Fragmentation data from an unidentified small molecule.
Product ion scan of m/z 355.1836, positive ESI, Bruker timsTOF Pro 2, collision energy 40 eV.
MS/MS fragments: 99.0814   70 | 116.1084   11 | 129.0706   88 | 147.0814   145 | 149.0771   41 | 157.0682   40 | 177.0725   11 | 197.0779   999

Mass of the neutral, [M+H]+ basis: 355.1836 - 1.0073 = 354.1763 Da
Accurate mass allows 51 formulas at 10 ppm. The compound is C18H24F2N2O3 (+2.3 ppm, 7 rings plus double bonds).
What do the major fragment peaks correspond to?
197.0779 C11H11F2O+, loss of C7H14N2O2
99.0814 C6H11O+, loss of C12H14F2N2O2
Record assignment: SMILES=O=C(NCC1CCOCC1)NC1CCCc2cc(OC(F)F)ccc21; formula=C18H24F2N2O3
